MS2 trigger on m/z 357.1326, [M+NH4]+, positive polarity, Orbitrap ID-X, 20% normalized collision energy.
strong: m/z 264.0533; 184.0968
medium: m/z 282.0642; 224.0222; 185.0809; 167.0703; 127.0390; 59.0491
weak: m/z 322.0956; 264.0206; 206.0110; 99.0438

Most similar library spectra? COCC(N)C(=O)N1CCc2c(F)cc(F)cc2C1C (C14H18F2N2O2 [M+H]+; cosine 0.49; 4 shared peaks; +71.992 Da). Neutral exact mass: 339.0988. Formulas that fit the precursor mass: C12H21NO8S (0.0 ppm), C13H22FNO4S2 (+4.0 ppm), C18H17ClF3N (-4.1 ppm), C9H18F4N3O4P (+4.9 ppm); 37 CHNOPSFCl formulas within 5 ppm. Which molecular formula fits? C12H21NO8S. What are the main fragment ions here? 322.0956 C12H20NO7S+; 282.0642 C9H16NO7S+; 264.0533 C9H14NO6S+; 224.0222 C6H10NO6S+; 185.0809 C9H13O4+; 167.0703 C9H11O3+; 127.0390 C6H7O3+; 59.0491 C3H7O+. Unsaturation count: 3. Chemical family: Organoheterocyclic compounds > Dioxolopyrans. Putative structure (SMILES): CC1(C)OC2COC3(COS(N)(=O)=O)OC(C)(C)OC3C2O1. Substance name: topiramate.
